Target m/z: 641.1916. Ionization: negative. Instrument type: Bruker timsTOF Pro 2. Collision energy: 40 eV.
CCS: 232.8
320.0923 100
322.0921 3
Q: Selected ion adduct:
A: [2M-H]-
Q: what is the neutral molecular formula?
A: C14H16ClN5O2
Q: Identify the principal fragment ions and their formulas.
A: 320.0923 C14H15ClN5O2-
